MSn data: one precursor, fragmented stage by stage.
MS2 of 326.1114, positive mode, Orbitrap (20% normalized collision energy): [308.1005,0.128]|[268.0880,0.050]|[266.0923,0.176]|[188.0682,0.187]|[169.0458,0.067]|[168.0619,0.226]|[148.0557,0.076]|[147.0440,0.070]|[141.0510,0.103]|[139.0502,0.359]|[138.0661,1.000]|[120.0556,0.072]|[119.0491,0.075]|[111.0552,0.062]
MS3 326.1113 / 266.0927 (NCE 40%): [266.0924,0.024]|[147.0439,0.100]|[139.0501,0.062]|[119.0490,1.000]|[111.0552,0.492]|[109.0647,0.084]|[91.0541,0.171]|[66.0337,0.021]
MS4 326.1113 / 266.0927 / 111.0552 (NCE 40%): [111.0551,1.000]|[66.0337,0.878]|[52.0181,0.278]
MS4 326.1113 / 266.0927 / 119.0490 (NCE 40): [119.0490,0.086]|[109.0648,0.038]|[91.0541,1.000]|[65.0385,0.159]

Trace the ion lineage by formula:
C15H15F3N3O2+, minus F3H3 gives C15H12N3O2+, minus C7H5N3O gives C8H7O+
1. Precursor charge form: [M+H]+
2. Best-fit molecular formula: C15H14F3N3O2
3. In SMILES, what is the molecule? Cc1cnc(C(=O)NC(CO)c2ccccc2C(F)(F)F)cn1
